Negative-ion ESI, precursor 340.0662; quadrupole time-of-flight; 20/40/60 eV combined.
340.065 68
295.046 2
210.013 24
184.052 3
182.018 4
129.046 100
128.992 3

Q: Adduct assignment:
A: [M-H]-
Q: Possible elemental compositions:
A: C18H13ClFN3O (+1.1 ppm), C10H11N7O7 (+4.3 ppm), C9H18F3NO7S (-6.2 ppm), C15H13F2NO6 (+7.0 ppm); 87 CHNOPSFCl formulas within 10 ppm
Q: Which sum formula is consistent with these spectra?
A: C18H13ClFN3O
Q: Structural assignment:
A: c12cnccc1nccc2C(=O)NC1CC1c1ccc(Cl)c(F)c1
Q: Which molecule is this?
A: N-[(1R,2S)-2-(4-chloro-3-fluorophenyl)cyclopropyl]-1,6-naphthyridine-4-carboxamide
